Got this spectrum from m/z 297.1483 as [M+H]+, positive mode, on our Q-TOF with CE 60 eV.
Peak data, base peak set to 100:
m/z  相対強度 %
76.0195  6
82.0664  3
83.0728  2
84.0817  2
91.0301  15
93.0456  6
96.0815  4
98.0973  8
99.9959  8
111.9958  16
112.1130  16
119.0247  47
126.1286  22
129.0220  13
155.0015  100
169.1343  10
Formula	C14H21ClN4O
Smiles	CN1CCC(C)(CNC(=O)Nc2cncc(Cl)c2)CC1
Name	1-(5-chloropyridin-3-yl)-3-[(1,4-dimethylpiperidin-4-yl)methyl]urea
